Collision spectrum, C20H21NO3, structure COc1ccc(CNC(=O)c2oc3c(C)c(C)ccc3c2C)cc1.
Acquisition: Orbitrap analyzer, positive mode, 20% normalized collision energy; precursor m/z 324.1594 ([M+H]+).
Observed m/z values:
strong (>30%): 121.0646 [C8H9O+] 187.0752 [C12H11O2+]
medium (5-30%): 216.1019 [C13H14NO2+]
weak (<5%): 135.0439 [C8H7O2+]
